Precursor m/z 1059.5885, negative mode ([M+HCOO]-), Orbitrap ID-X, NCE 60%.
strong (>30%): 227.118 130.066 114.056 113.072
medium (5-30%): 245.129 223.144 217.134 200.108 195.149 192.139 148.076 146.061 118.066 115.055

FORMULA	C58H78N8O8
PRECURSOR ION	C59H79N8O10-
FRAGMENTS	223.144 C12H19N2O2-, 195.149 C11H19N2O-
GROUPS	amide, secondary amine, benzene ring, pyrrolidine, alkyne
SMILES	CNC(C)C(=O)NC(C(=O)N1CCCC1C(=O)NC1c2ccccc2CC1OCC#CC#CCOC1Cc2ccccc2C1NC(=O)C1CCCN1C(=O)C(NC(=O)C(C)NC)C1CCCCC1)C1CCCCC1
